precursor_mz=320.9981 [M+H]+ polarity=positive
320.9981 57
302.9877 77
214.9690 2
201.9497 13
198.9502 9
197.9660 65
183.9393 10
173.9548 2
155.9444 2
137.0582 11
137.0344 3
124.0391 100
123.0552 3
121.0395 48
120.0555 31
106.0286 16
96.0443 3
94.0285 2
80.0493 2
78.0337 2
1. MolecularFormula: C12H9BrN4O2
2. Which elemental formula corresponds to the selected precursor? C12H10BrN4O2+
3. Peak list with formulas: 302.9877 C12H8BrN4O+; 197.9660 C6H5BrN3+; 121.0395 C6H5N2O+; 120.0555 C6H6N3+; 106.0286 C6H4NO+
4. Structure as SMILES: c1cncc(C(=O)NNC(=O)c2cncc(Br)c2)c1
5. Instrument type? Orbitrap ID-X
6. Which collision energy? NCE 30
